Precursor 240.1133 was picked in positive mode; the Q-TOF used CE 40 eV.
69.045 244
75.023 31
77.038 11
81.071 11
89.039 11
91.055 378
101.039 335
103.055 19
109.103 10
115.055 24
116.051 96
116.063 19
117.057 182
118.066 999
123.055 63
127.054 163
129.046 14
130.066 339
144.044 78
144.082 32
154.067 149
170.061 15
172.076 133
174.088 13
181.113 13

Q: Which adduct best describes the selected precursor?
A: [M+H]+
Q: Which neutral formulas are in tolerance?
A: C6H15ClFN7 (-0.5 ppm), C14H13N3O (+0.7 ppm), C6H17N5O3S (+3.4 ppm); 10 CHNOPSFCl formulas within 10 ppm
Q: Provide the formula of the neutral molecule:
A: C14H13N3O
Q: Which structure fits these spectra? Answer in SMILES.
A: O=C(CCn1cccn1)Nc1cccc(C#C)c1
